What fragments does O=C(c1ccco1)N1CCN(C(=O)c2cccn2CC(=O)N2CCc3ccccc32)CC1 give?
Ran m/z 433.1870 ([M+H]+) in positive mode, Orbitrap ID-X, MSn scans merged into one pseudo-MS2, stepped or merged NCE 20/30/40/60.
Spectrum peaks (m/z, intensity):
major at m/z 314.1137 [C16H16N3O4+], 286.1189 [C15H16N3O3+], 108.0442 [C6H6NO+], 95.0126 [C5H3O2+], 253.0973 [C15H13N2O2+].
moderate at m/z 164.0706 [C9H10NO2+], 132.0807 [C9H10N+], 138.0549 [C7H8NO2+], 53.0386 [C4H5+], 136.0392 [C7H6NO2+], 193.0973 [C10H13N2O2+], 225.1026 [C14H13N2O+], 80.0493 [C5H6N+], 117.0572 [C8H7N+].
minor at m/z 94.0286 [C5H4NO+], 105.0698 [C8H9+].
